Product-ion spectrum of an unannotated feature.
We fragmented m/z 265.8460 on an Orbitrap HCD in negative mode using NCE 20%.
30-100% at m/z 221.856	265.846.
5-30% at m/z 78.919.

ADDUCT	[M-H]-
NEUTRAL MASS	266.8531
NEUTRAL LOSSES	CO2 (carbon dioxide) to 221.856
FORMULA	C5H3Br2NO2
SMILES	O=C(O)c1cc(Br)c(Br)[nH]1
NAME	4,5-dibromo-1H-pyrrole-2-carboxylic acid
